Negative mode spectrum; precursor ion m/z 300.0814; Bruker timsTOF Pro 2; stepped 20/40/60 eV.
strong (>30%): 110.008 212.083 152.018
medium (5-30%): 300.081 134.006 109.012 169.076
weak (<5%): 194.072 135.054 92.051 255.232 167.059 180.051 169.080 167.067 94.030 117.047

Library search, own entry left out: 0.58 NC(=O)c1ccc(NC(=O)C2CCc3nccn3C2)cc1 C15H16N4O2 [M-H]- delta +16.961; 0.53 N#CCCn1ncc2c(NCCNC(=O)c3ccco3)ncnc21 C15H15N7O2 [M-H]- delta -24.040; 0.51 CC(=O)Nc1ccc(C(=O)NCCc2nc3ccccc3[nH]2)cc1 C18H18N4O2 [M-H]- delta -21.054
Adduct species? [M-H]-
What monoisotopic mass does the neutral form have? 301.0885
What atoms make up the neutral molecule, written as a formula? C15H15N3O2S
What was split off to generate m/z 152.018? C8H8N2O
Report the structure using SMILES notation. CC(Sc1ccccn1)C(=O)Nc1ccc(C(N)=O)cc1
Proposed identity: 4-[2-(pyridin-2-ylsulfanyl)propanamido]benzamide
